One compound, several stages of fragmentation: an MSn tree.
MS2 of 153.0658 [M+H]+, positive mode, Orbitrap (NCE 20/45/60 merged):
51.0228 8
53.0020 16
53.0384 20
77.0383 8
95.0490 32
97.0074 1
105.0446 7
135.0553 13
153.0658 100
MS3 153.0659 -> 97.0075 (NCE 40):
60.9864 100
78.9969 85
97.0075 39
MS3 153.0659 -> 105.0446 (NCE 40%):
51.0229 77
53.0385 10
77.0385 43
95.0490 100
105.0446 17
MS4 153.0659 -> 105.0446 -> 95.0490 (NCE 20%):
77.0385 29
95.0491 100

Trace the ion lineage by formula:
C7H9N2O2+ -(CH4O2)-> C6H5N2+
Formula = C7H8N2O2
Smiles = O=C(O)c1cc(C2CC2)[nH]n1
Name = 3-cyclopropyl-1H-pyrazole-5-carboxylic acid
